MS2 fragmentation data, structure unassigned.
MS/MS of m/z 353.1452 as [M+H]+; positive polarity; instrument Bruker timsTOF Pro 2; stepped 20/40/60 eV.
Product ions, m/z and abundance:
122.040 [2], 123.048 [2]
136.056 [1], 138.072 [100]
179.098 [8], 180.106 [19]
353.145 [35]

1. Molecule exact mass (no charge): 352.1369
2. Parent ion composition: C16H22FN4O2S+
3. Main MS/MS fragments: 179.098 C10H12FN2+; 138.072 C8H9FN+
4. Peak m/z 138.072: C8H9FN+
5. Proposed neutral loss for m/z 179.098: C6H10N2O2S
6. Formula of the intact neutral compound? C16H21FN4O2S
7. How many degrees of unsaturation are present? 8
8. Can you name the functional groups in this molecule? aniline nitrogen; sulfonamide; benzene ring; piperazine; imidazole; aryl fluoride
9. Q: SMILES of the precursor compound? CCCn1cnc(S(=O)(=O)N2CCN(c3ccc(F)cc3)CC2)c1
